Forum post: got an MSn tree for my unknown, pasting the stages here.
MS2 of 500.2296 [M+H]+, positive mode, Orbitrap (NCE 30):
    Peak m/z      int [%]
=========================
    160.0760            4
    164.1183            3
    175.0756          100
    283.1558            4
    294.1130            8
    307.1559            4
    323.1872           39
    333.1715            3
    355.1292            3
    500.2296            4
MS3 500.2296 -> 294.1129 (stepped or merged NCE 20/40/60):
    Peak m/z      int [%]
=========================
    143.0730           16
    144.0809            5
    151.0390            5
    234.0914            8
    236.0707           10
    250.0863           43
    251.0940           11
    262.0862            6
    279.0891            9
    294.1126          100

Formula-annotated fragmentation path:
C28H30N5O4+ -(C10H14N4O)-> C18H16NO3+
Question: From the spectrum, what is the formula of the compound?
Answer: C28H29N5O4
Question: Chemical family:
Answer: Organoheterocyclic compounds > Diazinanes > Piperazines
Question: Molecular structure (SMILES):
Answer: COc1cccc2c1OC1(C)CC2NC(=O)N1c1cccc(C(=O)N2CCN(c3ccccn3)CC2)c1
